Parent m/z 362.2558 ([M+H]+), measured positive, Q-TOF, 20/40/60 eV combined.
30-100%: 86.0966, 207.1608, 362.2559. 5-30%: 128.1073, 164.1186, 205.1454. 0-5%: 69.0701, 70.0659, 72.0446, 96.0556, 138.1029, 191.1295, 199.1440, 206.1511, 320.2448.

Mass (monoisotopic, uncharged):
361.2478
PRECURSOR_FORMULA:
C19H32N5O2+
Annotate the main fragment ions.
207.1608 C11H19N4+, 205.1454 C11H17N4+, 164.1186 C9H14N3+, 128.1073 C7H14NO+, 86.0966 C5H12N+
Looking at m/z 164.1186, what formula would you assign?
C9H14N3+
What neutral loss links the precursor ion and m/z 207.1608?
C8H13NO2
Which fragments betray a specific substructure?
86.0966 = leucine/isoleucine immonium
Determine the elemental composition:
C19H31N5O2
Determine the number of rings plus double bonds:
7
Groups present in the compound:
amide
Resolved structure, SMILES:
C1Cn2c(C3CCCC3)nnc2C(C)N1C(=O)C(NC(C)=O)C(C)CC
